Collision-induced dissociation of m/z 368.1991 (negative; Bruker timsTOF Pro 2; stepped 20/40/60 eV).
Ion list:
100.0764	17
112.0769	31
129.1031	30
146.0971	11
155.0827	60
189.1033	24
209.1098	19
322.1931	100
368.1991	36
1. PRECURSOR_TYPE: [M+HCOO]-
2. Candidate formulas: C17H26FN3O2 (0.0 ppm), C16H31ClFNO2 (-5.7 ppm), C17H29N3OS (-6.9 ppm); 14 CHNOPSFCl formulas within 10 ppm
3. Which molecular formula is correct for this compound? C17H26FN3O2
4. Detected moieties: amide; urea; benzene ring; aryl fluoride
5. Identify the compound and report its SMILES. CC(C)NC(=O)CCNC(=O)NCC(C)(C)c1ccccc1F
